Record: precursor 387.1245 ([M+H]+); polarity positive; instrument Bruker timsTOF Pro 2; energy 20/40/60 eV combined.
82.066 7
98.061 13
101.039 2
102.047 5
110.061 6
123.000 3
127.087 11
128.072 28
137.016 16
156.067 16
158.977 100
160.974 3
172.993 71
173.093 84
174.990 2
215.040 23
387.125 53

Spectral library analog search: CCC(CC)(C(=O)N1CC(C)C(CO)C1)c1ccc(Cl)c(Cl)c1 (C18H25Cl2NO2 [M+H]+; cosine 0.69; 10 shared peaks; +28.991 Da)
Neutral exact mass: 386.1164
Which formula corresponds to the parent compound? C18H24Cl2N2O3
Elucidated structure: CCC(CC)(NC(=O)C1CCC(C(=O)O)NC1)c1ccc(Cl)c(Cl)c1
